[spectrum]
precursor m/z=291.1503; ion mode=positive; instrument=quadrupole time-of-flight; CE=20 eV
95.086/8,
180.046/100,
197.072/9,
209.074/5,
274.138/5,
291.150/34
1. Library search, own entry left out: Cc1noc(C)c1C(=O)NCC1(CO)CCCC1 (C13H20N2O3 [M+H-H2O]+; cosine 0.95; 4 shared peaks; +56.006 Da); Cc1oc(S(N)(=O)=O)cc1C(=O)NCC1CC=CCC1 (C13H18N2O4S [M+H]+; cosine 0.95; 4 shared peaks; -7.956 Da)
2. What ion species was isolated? [M+H-CH3OH]+
3. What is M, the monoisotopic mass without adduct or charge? 322.1693
4. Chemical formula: C17H23FN2O3
5. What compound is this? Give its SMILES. COC1(C)CC(NC(=O)c2cc(NC(C)=O)ccc2F)C1(C)C
